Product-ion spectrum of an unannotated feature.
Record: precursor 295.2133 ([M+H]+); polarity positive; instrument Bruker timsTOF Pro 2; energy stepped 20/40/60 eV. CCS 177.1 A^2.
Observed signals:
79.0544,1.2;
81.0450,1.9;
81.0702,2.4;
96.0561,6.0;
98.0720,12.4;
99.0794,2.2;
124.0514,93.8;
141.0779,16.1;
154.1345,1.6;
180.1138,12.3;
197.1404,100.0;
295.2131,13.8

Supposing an [M+H]+ ion, M works out to 295.2133 - 1.0073 = 294.2060 Da.
Tolerance 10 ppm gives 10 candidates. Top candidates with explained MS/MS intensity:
C8H26N10S -0.8 ppm, 96%
C15H26N4O2 +1.5 ppm, 100%
C13H31N2O3P -4.1 ppm, 98%
C13H25F3N4 +9.8 ppm, 96%
best_formula=C15H26N4O2 ppm_error=+1.5 rdbe=5
Here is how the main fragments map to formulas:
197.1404 C9H17N4O+, loss of C6H10O
180.1138 C9H14N3O+, loss of C6H13NO
141.0779 C5H9N4O+, loss of C10H18O
124.0514 C5H6N3O+, loss of C10H21NO
98.0720 C4H8N3+, loss of C11H19NO2
96.0561 C4H6N3+, loss of C11H21NO2
Fragmentation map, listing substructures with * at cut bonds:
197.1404 *NC(=O)Nc1cc(C)n(C(C)CC)n1
180.1138 *C(=O)Nc1cc(C)n(C(C)CC)n1
141.0779 *NC(=O)Nc1cc(C)n(*)n1
124.0514 *C(=O)Nc1cc(C)n(*)n1
It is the C15H26N4O2 compound drawn as CCC(C)n1nc(NC(=O)NC2(C)CCOCC2)cc1C.
